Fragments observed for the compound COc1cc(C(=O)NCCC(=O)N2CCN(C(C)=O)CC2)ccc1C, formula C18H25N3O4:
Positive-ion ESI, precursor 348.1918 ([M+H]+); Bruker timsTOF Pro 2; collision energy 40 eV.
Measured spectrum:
+++ [> 30 %]: 149.0606 [C9H9O2+] | ++ [5–30 %]: 91.0547 [C7H7+], 121.0652 [C8H9O+]
Collision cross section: 188.8
